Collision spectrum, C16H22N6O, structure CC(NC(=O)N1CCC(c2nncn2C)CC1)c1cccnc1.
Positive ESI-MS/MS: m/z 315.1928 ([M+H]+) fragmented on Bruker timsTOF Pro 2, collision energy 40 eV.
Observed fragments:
over 30%:
193.1089
5 to 30%:
150.1033; 167.1301; 106.0661; 149.0718; 123.0798
up to 5%:
165.1145; 82.0669; 122.0724
CCS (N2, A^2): 169.4
